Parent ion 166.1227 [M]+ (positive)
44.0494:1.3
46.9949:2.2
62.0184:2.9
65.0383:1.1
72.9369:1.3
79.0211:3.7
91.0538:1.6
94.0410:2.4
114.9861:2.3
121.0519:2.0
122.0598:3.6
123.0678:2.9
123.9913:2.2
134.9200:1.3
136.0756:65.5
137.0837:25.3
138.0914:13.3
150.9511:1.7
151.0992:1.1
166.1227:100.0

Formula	C10H16NO+
Fragments	138.0914 C8H12NO+, 137.0837 C8H11NO+, 136.0756 C8H10NO+, 122.0598 C7H8NO+
Class	Aniline and substituted anilines
Name	edrophonium
Smiles	c1c(O)cccc1[N+](C)(C)CC
Instrument	Orbitrap ID-X
Collision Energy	stepped or merged NCE 15/20/45/60
